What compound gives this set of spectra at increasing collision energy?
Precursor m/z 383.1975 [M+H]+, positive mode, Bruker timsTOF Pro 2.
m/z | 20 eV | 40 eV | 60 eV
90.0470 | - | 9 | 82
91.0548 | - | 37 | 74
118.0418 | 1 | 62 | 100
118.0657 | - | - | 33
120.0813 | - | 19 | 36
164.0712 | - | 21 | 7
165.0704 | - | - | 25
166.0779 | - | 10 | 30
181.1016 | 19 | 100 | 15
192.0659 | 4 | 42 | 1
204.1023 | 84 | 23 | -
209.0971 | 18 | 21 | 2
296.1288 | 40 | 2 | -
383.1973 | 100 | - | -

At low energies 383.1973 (C22H27N2O4+) dominates the spectrum; 118.0418 (C8H6O+) does so at high energies.
formula: C22H26N2O4
smiles: O=C(O)CN(CCc1ccccc1)C(=O)c1ccc(CN2CCOCC2)cc1
